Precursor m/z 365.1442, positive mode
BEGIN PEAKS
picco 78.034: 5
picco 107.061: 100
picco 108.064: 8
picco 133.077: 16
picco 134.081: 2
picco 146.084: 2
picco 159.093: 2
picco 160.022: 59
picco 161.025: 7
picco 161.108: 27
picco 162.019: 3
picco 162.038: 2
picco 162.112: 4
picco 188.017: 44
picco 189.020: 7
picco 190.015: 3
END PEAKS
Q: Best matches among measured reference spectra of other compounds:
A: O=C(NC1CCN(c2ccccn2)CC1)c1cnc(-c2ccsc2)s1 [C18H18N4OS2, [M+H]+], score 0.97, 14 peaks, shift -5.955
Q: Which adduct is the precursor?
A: [M+H]+
Q: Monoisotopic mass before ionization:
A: 364.1358
Q: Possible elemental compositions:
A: C20H20N4OS (+3.1 ppm), C14H22F2N4O3S (-3.1 ppm), C11H24Cl2F2N6O (+3.4 ppm), C16H26Cl2F4 (+5.9 ppm); 98 CHNOPSFCl formulas within 10 ppm
Q: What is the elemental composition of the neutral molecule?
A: C20H20N4OS
Q: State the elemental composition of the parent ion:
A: C20H21N4OS+
Q: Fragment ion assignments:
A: 188.017 C10H6NOS+; 161.108 C10H13N2+; 160.022 C9H6NS+; 133.077 C8H9N2+; 107.061 C6H7N2+
Q: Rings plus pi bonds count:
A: 13
Q: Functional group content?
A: amide, benzene ring, pyridine, piperidine, thiazole
Q: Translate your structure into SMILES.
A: c1(-c2ncc(C(=O)NC3CCN(c4ccccn4)CC3)s2)ccccc1
Q: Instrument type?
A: Bruker timsTOF Pro 2
Q: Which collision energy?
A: 40 eV
Q: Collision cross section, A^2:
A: 193.3
